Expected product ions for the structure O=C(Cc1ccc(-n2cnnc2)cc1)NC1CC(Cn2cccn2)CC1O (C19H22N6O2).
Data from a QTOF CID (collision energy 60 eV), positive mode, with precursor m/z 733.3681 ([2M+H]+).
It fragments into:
peak_mz  RA  annotation
349.1762  100  C19H21N6O+
96.0816  42  C6H10N+
79.0543  32  C6H7+
69.0463  15  C3H5N2+
203.0955  13
147.0913  11  C9H11N2+
